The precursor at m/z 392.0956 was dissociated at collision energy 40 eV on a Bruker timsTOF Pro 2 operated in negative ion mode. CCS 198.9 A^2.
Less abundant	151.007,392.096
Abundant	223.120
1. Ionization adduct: [M-H]-
2. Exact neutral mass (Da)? 393.1026
3. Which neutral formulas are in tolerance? C17H20ClN5O2S (+0.6 ppm), C16H22Cl2FN3O3 (+1.7 ppm), C12H23ClF3N5S2 (-1.7 ppm), C16H25Cl2N3O2S (-4.0 ppm), C11H20F4N5O2PS (+4.4 ppm); 146 CHNOPSFCl formulas within 10 ppm
4. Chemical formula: C17H20ClN5O2S
5. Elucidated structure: CN1CCOC2CCN(C(=O)Nc3nnc(-c4cccc(Cl)c4)s3)CC21
